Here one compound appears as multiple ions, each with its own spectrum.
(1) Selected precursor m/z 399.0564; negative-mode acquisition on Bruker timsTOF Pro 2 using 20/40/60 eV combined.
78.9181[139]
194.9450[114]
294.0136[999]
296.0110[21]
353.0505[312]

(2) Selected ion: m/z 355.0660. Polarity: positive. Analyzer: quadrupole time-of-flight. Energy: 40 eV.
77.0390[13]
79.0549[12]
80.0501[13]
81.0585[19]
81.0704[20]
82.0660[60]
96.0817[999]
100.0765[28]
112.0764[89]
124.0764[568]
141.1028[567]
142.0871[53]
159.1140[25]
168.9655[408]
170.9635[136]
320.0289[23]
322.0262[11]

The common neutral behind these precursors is 354.0582 from 399.0564 as [M+HCOO]-, 354.0587 from 355.0660 as [M+H]+.
Formula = C15H19BrN2O3
Fragments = from the [M+H]+ precursor, 168.9655 C7H6Br+, 141.1028 C7H13N2O+, 124.0764 C7H10NO+, 112.0764 C6H10NO+, 96.0817 C6H10N+
Smiles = NC(=O)CC1(O)CCCN(C(=O)Cc2cccc(Br)c2)C1
